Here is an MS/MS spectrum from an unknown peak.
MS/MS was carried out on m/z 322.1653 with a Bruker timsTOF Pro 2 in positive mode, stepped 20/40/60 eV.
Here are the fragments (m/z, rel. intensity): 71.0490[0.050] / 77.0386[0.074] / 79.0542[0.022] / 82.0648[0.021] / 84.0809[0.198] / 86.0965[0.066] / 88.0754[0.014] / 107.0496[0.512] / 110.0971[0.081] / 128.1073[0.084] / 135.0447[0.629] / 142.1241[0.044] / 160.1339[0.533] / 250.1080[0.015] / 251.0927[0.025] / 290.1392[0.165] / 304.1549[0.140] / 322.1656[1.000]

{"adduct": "[M+H]+", "formula": "C17H23NO5", "groups": "carboxylic acid; amide; methoxy; benzene ring; morpholine", "smiles": "COCC1CN(C(=O)Cc2ccc(C(=O)O)cc2)CC(C)(C)O1"}
